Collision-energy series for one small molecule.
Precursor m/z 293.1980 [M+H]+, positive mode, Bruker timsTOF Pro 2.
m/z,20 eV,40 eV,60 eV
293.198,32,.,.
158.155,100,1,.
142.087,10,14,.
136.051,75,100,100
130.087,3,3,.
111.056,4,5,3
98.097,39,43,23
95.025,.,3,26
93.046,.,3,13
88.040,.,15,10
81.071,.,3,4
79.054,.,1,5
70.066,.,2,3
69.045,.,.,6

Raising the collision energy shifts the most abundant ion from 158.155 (C9H20NO+) to 136.051 (C6H6N3O+).
{"formula": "C15H24N4O2", "smiles": "CCCOC1CCCN(C(=O)Nc2ccnc(C)n2)CC1"}
